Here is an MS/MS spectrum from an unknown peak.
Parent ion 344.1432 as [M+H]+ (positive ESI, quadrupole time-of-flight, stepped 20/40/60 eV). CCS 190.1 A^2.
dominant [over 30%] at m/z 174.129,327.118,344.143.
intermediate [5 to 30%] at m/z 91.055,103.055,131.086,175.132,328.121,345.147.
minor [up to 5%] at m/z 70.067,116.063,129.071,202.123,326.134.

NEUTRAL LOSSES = H3N (ammonia) to 327.118
DIAGNOSTIC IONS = 91.055 = benzyl/tropylium
FORMULA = C18H21N3O2S
GROUPS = amide, tertiary amine, benzene ring, piperidine, thiophene
SMILES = NC(=O)c1ccsc1NC(=O)CN1CCC(c2ccccc2)CC1
NAME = 2-[2-(4-phenylpiperidin-1-yl)acetamido]thiophene-3-carboxamide
